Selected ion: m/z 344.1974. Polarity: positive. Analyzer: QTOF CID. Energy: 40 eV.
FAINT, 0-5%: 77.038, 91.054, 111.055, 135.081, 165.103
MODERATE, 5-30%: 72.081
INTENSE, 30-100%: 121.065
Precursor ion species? [M+H]+
What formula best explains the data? C19H25N3O3
Which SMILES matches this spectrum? COc1ccc(CCC(=O)NC(c2nc(C3CC3)no2)C(C)C)cc1
